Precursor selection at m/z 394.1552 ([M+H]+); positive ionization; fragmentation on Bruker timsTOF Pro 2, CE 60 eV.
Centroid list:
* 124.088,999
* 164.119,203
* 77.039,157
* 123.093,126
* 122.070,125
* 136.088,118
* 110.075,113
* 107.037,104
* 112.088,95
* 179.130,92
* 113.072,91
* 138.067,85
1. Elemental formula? C17H23N5O4S
2. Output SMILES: CCOc1ccc(S(=O)(=O)NC2CCCN(c3cc(C)nn3C)C2=O)cn1
